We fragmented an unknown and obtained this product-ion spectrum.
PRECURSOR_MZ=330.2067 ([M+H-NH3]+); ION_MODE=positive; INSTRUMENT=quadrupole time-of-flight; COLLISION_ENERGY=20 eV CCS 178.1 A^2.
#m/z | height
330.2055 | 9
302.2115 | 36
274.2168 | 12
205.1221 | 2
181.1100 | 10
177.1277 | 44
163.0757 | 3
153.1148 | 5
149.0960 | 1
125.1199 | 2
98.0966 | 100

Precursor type [M+H-NH3]+; M(neutral) = 330.2067 + 16.0193 = 346.2260 Da.
My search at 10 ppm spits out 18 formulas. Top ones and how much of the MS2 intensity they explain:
C20H30N2O3 +1.0 ppm, 100%
C13H30N8OS -1.0 ppm, 94%
C15H31ClN6O +3.4 ppm, 94%
m/z 274.2168 unexplained by C13H30N8OS; explained by C20H30N2O3 as C18H28NO+.
Looks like C20H30N2O3 is the answer: fragments fit, +1.0 ppm, RDBE 7.
Explaining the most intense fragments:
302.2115 C19H28NO2+, loss of carbon monoxide (CO)
274.2168 C18H28NO+, loss of C2O2
181.1100 C10H15NO2+, loss of C10H13O
177.1277 C12H17O+, loss of C8H11NO2
153.1148 C9H15NO+, loss of C11H13O2
98.0966 C6H12N+, loss of C14H16O3
Interpreted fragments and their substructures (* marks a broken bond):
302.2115 *C1CC(C)CCN1C(=O)C(C)Oc1cc(C)ccc1C(C)C
181.1100 *C(=O)C1CC(C)CCN1C(=O)C(*)C
177.1277 *C(C)Oc1cc(C)ccc1C(C)C
153.1148 *C(C)C(=O)N1CCC(C)CC1*
Annotation: N1(C(=O)C(C)Oc2cc(C)ccc2C(C)C)CCC(C)CC1C(N)=O, C20H30N2O3
